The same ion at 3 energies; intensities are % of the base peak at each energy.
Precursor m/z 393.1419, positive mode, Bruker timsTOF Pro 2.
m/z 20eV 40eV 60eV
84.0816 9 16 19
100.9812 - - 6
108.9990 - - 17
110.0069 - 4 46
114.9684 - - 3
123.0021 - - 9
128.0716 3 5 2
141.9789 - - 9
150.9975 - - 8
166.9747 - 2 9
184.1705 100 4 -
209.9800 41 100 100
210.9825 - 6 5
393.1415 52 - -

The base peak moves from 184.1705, C11H22NO+, at the lowest energy to 209.9800, C7H4N3OS2+, at the highest.
Adduct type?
[M+H]+
Fragment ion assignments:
209.9800 C7H4N3OS2+, 184.1705 C11H22NO+, 84.0816 C5H10N+
Molecular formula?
C18H24N4O2S2
2D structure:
O=C(Nc1nnc(-c2ccsc2)s1)N1CCC(OCC2CCCC2)CC1
